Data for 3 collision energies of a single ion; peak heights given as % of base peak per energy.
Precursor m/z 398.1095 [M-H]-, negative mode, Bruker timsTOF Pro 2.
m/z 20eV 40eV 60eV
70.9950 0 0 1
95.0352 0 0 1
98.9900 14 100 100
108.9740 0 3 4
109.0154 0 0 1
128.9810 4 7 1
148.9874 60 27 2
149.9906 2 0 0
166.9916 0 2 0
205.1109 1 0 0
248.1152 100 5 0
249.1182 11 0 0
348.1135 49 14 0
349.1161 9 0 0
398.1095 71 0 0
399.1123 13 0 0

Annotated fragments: 348.1135 C15H18N5O3S-; 248.1152 C11H14N5O2-; 148.9874 C5H3F2OS-
MolecularFormula: C16H19F2N5O3S
Which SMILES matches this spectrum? O=C(Nc1ncn(CC(=O)N2CCCCCC2)n1)c1sccc1OC(F)F
